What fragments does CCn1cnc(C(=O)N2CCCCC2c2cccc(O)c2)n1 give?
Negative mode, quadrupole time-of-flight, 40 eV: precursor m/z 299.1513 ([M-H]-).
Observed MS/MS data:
#m/z  Abund [%]
67.018  3
69.046  8
96.058  9
119.050  2
132.059  2
133.063  2
146.025  3
160.039  3
161.048  3
202.087  100
203.085  3
253.109  37
271.119  25
Ion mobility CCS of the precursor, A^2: 171.3
